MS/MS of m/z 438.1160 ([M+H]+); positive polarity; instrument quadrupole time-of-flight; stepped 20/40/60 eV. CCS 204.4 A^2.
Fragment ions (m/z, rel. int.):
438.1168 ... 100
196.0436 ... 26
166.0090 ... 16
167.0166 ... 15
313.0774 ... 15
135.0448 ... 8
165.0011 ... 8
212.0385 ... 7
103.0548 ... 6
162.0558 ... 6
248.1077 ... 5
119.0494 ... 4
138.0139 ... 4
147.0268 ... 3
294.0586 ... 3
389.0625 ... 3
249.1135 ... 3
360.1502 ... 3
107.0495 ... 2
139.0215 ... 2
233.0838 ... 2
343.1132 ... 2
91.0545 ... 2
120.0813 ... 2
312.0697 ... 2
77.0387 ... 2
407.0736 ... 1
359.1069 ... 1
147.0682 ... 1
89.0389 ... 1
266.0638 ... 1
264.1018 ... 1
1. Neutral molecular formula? C19H23N3O5S2
2. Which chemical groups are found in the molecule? amide; sulfonamide; benzene ring
3. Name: N-methyl-2-[2-methyl-5-(methylsulfamoyl)benzoyl]-1,2,3,4-tetrahydroisoquinoline-5-sulfonamide
4. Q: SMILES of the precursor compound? CNS(=O)(=O)c1ccc(C)c(C(=O)N2CCc3c(cccc3S(=O)(=O)NC)C2)c1
